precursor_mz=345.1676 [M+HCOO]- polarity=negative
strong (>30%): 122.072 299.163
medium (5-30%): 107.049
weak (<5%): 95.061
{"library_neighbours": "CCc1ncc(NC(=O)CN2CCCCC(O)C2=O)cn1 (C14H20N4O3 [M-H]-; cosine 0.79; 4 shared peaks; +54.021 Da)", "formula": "C15H20N6O", "fragments": "299.163 C15H19N6O-; 122.072 C6H8N3-", "groups": "urea, pyrazole, pyrimidine", "smiles": "CCc1ncc(NC(=O)Nc2cnn(C3CCCC3)c2)cn1", "instrument": "Bruker timsTOF Pro 2", "collision_energy": "20/40/60 eV combined", "ccs": "265.7"}
